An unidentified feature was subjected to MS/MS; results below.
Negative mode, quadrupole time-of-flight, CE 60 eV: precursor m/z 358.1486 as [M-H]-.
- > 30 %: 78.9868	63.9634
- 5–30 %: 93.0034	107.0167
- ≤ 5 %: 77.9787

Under [M-H]-, neutral M equals 358.1486 + 1.0073 = 359.1559 Da.
Elemental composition C20H25NO3S (+1.0 ppm, RDBE 9), picked from 62 formulas within 10 ppm.
Fragment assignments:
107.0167 C3H7O2S-, loss of C17H17NO
93.0034 C2H5O2S-, loss of C18H19NO
78.9868 CH3O2S-, loss of C19H21NO
77.9787 CH2O2S-, loss of C19H22NO
63.9634 O2S-, loss of C20H24NO
Formula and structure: C20H25NO3S; c1ccccc1C(C)NC(=O)C(C)S(=O)(=O)CCCc1ccccc1
